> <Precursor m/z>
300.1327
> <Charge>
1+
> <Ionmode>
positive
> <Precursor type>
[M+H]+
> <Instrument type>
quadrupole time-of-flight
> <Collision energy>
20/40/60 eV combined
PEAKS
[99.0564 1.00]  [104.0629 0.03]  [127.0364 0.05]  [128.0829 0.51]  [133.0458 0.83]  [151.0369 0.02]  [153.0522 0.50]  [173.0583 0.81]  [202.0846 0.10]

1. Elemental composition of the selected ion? C14H17F3N3O+
2. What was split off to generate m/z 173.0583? C5H9N3O
3. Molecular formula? C14H16F3N3O
4. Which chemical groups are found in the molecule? secondary amine, benzene ring, trifluoromethyl
5. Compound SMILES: CCc1nnc(CNC(C)c2ccc(C(F)(F)F)cc2)o1
